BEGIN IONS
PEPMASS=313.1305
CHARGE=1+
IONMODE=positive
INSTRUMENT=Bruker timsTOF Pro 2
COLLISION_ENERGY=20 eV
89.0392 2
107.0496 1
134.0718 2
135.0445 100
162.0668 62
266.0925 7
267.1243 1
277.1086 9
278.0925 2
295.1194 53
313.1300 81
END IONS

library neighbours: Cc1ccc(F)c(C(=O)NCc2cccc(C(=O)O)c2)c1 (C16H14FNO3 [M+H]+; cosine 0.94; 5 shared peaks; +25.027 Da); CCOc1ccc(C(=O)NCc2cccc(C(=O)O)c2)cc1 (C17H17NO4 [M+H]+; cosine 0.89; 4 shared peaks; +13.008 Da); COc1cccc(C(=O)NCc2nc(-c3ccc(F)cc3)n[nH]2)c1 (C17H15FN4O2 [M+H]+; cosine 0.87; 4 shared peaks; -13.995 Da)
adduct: [M+H]+
candidate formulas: C13H23ClF2N2S (-2.0 ppm), C16H16N4O3 (+3.1 ppm), C15H20O7 (+7.4 ppm); 41 CHNOPSFCl formulas within 10 ppm
formula: C16H16N4O3
fragments: 295.1194 C16H15N4O2+, 162.0668 C8H8N3O+, 135.0445 C8H7O2+
smiles: O=C(NCCc1nnc(-c2ccco2)[nH]1)c1cccc(CO)c1
